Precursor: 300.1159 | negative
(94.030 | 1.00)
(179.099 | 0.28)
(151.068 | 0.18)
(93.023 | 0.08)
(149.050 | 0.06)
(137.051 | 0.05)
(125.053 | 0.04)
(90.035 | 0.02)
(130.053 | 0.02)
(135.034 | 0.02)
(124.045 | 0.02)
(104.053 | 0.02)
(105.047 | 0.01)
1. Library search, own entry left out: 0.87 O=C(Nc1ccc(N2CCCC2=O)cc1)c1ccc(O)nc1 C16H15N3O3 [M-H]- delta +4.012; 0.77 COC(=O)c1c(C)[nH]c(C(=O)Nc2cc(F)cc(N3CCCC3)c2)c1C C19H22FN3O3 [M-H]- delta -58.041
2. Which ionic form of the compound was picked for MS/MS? [M-H]-
3. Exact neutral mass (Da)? 301.1227
4. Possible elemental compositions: C16H16FN3O2 (+1.7 ppm), C13H17F2N3O3 (-2.1 ppm), C8H23N5O3S2 (-3.5 ppm), C10H18F3N3O4 (-5.9 ppm); 33 CHNOPSFCl formulas within 10 ppm
5. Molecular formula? C16H16FN3O2
6. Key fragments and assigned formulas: 179.099 C10H12FN2-; 151.068 C8H8FN2-; 149.050 C8H6FN2-; 137.051 C7H6FN2-; 125.053 C6H6FN2-
7. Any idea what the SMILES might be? O=C(Nc1cc(F)cc(N2CCCC2)c1)c1ccc(O)nc1
8. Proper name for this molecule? N-[3-fluoro-5-(pyrrolidin-1-yl)phenyl]-6-hydroxypyridine-3-carboxamide
9. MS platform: Bruker timsTOF Pro 2
10. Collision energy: 60 eV
11. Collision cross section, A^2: 180.3
